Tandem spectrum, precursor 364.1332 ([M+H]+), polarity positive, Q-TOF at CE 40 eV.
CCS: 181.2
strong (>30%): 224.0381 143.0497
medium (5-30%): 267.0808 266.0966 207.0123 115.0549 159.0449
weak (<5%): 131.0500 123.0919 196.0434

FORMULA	C17H21N3O4S
SMILES	NS(=O)(=O)c1cc(C(=O)N2CCN(C(=O)C3CC3)C2)cc2c1CCC2
